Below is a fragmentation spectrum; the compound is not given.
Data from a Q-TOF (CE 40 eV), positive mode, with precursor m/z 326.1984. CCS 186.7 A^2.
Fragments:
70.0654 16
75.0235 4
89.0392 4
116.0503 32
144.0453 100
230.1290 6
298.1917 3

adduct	[M+H]+
formula	C18H23N5O
smiles	O=C(NC1CCN(C2CCCC2)C1)c1cccc(-n2ccnn2)c1
name	N-(1-cyclopentylpyrrolidin-3-yl)-3-(1H-1,2,3-triazol-1-yl)benzamide
